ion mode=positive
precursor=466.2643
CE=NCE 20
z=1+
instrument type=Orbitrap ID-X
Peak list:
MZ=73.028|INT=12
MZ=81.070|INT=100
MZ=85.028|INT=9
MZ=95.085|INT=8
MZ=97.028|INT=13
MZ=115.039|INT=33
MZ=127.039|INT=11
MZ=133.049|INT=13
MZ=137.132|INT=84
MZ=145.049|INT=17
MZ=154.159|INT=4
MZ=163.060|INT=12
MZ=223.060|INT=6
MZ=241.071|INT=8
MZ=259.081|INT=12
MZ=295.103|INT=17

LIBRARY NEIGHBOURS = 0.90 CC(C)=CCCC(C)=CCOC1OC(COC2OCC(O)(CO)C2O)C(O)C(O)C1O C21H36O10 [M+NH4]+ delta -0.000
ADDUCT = [M+NH4]+
FORMULA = C21H36O10
FRAGMENTS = 137.132 C10H17+, 115.039 C5H7O3+, 81.070 C6H9+
CLASS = Fatty Acyls / Fatty acyl glycosides
SMILES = C=CC(C)(CCC=C(C)C)OC1OC(COC2OCC(O)C(O)C2O)C(O)C(O)C1O
NAME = (R)-Linalyl beta-vicianoside
REPORTED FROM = Vincetoxicum mongolicum
